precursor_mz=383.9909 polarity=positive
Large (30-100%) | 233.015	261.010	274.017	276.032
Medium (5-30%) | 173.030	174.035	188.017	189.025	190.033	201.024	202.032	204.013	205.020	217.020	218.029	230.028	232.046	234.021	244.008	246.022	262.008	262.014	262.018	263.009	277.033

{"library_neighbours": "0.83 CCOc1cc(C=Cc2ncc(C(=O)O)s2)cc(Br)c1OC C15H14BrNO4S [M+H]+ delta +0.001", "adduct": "[M+H]+", "neutral_mass": "382.9827", "formula": "C15H14BrNO4S", "precursor_ion": "C15H15BrNO4S+", "smiles": "CCOc1c(Br)cc(C=Cc2ncc(C(=O)O)s2)cc1OC", "instrument": "Bruker timsTOF Pro 2", "collision_energy": "60 eV", "ccs": "187.2"}
